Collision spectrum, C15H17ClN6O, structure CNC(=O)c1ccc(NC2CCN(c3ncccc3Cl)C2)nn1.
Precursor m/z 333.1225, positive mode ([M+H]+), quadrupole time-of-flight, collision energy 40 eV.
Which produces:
# major (30-100%)
141.022 [C6H6ClN2+],181.054 [C9H10ClN2+],205.110
# moderate (5-30%)
111.996 [C5H3ClN+],120.057,129.022 [C5H6ClN2+],131.061 [C8H7N2+],139.007 [C6H4ClN2+],145.077 [C9H9N2+],146.072 [C8H8N3+],152.027 [C8H7ClN+],153.022 [C7H6ClN2+],164.027 [C9H7ClN+],166.030,177.078,179.038 [C9H8ClN2+]
# minor (0-5%)
114.011 [C5H5ClN+],122.035 [C5H4N3O+],148.087 [C8H10N3+],153.078 [C6H9N4O+]
